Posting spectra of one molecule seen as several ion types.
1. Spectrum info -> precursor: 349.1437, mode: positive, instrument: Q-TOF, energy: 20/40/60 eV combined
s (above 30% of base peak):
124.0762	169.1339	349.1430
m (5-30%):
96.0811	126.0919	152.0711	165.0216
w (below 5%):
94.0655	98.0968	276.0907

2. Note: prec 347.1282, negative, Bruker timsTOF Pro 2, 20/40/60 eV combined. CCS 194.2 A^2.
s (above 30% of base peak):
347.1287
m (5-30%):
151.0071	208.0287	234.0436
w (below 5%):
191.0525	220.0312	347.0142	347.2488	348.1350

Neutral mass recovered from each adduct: 348.1364 from 349.1437 as [M+H]+; 348.1355 from 347.1282 as [M-H]-.
formula: C17H21ClN4O2
fragments: from the [M+H]+ precursor, 169.1339 C9H17N2O+, 152.0711 C8H10NO2+, 126.0919 C7H12NO+, 124.0762 C7H10NO+, 96.0811 C6H10N+
smiles: CN(C)C(=O)C1CCCN(CC(=O)Nc2ccc(C#N)c(Cl)c2)C1
name: 1-{[(3-chloro-4-cyanophenyl)carbamoyl]methyl}-N,N-dimethylpiperidine-3-carboxamide
